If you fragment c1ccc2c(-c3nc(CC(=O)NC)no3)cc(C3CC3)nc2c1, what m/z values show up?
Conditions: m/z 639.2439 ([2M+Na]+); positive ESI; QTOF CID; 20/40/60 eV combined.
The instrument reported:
139.088 2
331.116 100
CCS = 240.7
